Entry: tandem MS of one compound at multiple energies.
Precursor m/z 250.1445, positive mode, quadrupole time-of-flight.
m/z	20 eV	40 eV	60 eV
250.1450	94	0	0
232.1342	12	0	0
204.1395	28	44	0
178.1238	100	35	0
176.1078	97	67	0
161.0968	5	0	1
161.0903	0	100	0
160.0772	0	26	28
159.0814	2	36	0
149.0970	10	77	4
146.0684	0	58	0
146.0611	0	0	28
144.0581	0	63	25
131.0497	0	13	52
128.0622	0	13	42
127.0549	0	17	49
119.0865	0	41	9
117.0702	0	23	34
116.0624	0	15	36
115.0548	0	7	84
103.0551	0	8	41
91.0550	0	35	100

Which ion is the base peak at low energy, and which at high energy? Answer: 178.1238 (C11H16NO+) and 91.0550 (C7H7+), respectively.
1. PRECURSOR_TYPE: [M+H]+
2. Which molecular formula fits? C14H19NO3
3. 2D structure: O=C(C(C)O)N1CCc2cccc(OC)c2CC1
4. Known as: 2-hydroxy-1-(6-methoxy-2,3,4,5-tetrahydro-1H-3-benzazepin-3-yl)propan-1-one
